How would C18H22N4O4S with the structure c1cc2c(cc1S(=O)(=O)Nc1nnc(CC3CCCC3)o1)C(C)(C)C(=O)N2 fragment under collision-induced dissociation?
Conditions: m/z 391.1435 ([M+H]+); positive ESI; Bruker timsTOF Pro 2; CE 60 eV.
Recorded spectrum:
strong (>30%): 160.0765 [C10H10NO+] 148.0765 [C9H10NO+] 145.0529 132.0813 [C9H10N+] 117.0579 [C8H7N+]
medium (5-30%): 176.0715 133.0527 131.0734 [C9H9N+] 130.0656 [C9H8N+] 120.0811 [C8H10N+] 115.0548 [C9H7+] 105.0705 91.0549 90.0472
weak (<5%): 188.0828 103.0552 77.0396 [C6H5+]
